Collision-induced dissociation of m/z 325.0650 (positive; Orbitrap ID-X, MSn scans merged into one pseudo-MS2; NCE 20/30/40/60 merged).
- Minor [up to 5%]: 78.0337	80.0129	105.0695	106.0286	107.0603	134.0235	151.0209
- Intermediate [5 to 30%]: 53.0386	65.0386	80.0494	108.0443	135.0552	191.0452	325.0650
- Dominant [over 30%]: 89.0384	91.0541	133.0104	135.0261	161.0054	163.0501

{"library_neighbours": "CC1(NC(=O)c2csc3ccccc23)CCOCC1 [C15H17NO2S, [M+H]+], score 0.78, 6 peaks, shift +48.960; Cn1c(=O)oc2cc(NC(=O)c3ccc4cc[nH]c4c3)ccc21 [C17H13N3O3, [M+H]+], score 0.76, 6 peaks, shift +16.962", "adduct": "[M+H]+", "formula": "C17H12N2O3S", "precursor_ion": "C17H13N2O3S+", "fragments": "191.0452 C9H7N2O3+, 163.0501 C8H7N2O2+, 161.0054 C9H5OS+, 135.0261 C8H7S+, 133.0104 C8H5S+, 91.0541 C7H7+, 89.0384 C7H5+, 80.0494 C5H6N+", "smiles": "C1Oc2ccc(NC(=O)c3cc4ccccc4s3)cc2NC1=O"}
